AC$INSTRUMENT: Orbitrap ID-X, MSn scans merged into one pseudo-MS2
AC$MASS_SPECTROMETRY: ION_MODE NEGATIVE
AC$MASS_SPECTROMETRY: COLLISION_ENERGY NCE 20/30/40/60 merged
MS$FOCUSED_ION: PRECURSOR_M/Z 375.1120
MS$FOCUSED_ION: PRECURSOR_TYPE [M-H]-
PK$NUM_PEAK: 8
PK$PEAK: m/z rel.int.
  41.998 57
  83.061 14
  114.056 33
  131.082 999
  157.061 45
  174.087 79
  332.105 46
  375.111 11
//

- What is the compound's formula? C17H20N4O4S
- Can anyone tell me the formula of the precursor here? C17H19N4O4S-
- Any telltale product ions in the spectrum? 41.998 = cyanate
- Which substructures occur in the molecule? carboxylic acid, amide, urea, benzene ring, thiazole
- Putative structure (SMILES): NC(=O)NCCCC(NC(=O)Cc1csc(-c2ccccc2)n1)C(=O)O
